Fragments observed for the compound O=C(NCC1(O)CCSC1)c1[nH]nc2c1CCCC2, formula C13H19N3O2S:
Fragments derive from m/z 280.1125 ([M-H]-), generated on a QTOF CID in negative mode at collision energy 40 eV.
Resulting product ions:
> 30 %	121.0773, 190.0989
5–30 %	110.0244, 119.0614, 146.0722, 163.0877, 164.0822, 176.0820, 178.0985, 203.0704, 205.0978, 214.0997, 218.0939, 228.1138, 232.1093
≤ 5 %	216.1136
Ion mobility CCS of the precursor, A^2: 170.3
